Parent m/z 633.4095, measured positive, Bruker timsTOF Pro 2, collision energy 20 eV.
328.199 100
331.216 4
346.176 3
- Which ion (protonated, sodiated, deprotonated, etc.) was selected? [2M+Na]+
- Molecular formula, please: C17H27N3O2
- Give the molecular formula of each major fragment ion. 328.199 C17H27N3NaO2+
